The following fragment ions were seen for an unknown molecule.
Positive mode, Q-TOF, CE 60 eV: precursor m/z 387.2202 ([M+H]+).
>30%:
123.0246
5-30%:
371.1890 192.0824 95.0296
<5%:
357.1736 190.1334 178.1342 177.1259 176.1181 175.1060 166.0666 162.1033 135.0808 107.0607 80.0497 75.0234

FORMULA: C21H27FN4O2
SMILES: COCc1cc(N2CCN(C(=O)c3ccc(F)cc3)CC2)nc(C(C)(C)C)n1
NAME: 2-tert-butyl-4-[4-(4-fluorobenzoyl)piperazin-1-yl]-6-(methoxymethyl)pyrimidine
